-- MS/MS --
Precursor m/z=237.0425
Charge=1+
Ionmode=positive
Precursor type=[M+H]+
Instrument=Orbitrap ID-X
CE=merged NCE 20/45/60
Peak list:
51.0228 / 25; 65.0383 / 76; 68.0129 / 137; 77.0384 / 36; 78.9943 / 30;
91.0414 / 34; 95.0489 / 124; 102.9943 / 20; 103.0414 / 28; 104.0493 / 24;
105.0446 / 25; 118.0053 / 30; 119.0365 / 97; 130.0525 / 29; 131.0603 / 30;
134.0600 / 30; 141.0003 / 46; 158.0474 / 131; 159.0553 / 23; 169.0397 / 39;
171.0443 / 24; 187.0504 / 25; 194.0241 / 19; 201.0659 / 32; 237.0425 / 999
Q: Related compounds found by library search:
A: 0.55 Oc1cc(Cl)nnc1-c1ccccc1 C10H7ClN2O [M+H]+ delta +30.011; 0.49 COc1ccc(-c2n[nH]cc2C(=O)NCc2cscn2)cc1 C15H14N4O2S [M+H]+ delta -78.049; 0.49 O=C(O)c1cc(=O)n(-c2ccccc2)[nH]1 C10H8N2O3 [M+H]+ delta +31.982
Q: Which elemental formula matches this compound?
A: C11H9ClN2O2
Q: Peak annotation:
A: 201.0659 C11H9N2O2+; 169.0397 C10H5N2O+; 158.0474 C9H6N2O+; 77.0384 C6H5+
Q: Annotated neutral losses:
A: ClH (hydrogen chloride) to 201.0659
Q: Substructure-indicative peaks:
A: 77.0384 = phenyl
Q: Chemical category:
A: Pyridazines and derivatives
Q: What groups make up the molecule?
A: methoxy, benzene ring, aryl chloride
Q: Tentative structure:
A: c1(-n2nc(Cl)cc(OC)c2=O)ccccc1
